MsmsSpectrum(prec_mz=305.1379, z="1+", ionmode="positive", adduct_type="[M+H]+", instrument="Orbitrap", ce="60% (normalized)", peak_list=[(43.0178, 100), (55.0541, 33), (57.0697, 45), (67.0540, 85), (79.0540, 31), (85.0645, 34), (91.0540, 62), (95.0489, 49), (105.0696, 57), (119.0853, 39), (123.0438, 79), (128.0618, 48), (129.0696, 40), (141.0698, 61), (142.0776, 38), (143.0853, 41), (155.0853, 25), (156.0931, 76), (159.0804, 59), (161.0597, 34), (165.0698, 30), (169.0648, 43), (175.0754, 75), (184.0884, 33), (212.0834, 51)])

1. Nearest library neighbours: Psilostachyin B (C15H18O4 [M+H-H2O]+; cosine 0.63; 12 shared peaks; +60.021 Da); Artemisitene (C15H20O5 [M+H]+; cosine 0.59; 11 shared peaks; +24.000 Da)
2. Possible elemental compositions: C11H13FN10 (-0.8 ppm), C17H20O5 (-1.5 ppm), C13H16F4N4 (-1.6 ppm); 19 CHNOPSFCl formulas within 5 ppm
3. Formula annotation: C17H20O5
4. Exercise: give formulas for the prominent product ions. 123.0438 C7H7O2+, 67.0540 C5H7+, 43.0178 C2H3O+
5. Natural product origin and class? Terpenoids / Sesquiterpenoids / Eremophilane sesquiterpenoids
6. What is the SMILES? CC(=O)OC1c2c(C)coc2C(=O)C23OC2CCC(C)C13C
7. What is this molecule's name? 1,10-Epoxydecompositin
8. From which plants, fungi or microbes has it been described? Senecio lopezii, Kleinia grandiflora, Euryops linifolius
